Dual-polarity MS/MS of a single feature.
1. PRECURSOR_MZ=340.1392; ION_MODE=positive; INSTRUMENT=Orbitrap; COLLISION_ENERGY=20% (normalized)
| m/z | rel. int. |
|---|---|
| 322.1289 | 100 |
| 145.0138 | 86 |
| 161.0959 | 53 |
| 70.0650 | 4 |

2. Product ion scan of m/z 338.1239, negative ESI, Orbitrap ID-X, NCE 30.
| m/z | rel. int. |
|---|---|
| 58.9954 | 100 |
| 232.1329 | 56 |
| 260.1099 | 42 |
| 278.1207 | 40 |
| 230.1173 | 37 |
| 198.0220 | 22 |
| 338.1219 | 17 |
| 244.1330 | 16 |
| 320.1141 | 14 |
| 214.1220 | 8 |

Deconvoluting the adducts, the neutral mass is 339.1319 from 340.1392 as [M+H]+, 339.1312 from 338.1239 as [M-H]-.
{"formula": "C17H25NO2S2", "fragments": "from the [M-H]- precursor, 278.1207 C15H20NO2S-, 260.1099 C15H18NOS-, 232.1329 C14H18NO2-, 230.1173 C14H16NO2-, 58.9954 C2H3S-", "smiles": "CC(C)(C)c1ccc(C(=O)NCC2(O)CSCCSC2)cc1"}
